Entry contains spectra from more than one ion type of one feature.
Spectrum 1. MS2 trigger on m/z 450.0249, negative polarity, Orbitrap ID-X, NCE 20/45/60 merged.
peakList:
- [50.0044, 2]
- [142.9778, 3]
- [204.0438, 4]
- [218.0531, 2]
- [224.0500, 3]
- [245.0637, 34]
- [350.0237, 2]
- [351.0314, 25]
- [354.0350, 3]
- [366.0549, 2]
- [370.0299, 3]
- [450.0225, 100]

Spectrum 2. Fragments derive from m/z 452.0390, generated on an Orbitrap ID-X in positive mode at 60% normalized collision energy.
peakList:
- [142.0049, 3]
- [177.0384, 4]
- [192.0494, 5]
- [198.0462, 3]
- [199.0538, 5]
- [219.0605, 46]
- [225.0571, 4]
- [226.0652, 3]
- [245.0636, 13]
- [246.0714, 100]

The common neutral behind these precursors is 451.0322 from 450.0249 as [M-H]-, 451.0317 from 452.0390 as [M+H]+.
{"formula": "C18H12ClF2N5O3S", "fragments": "from the [M-H]- precursor, 245.0637 C12H7F2N4-", "class": "Organoheterocyclic compounds > Pyridines and derivatives > Pyridinesulfonamides", "smiles": "COc1ncc(Cl)cc1S(=O)(=O)Nc1ccc(F)c(C#Cc2cnc(N)nc2)c1F", "name": "GCN2iB"}
